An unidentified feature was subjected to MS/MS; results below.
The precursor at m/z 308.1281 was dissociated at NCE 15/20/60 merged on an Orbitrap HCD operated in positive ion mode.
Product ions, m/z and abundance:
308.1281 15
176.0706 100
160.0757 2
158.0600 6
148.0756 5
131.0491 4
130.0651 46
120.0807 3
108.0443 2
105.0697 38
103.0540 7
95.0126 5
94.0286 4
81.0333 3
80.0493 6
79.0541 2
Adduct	[M+H-H2O]+
Neutral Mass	325.1314
Precursor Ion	C19H18NO3+
Formula	C19H19NO4
Rdbe	11
Groups	amide; alcohol; benzene ring; furan
Smiles	Cc1cccc(CC(=O)NCC(O)c2ccc(-c3ccco3)o2)c1
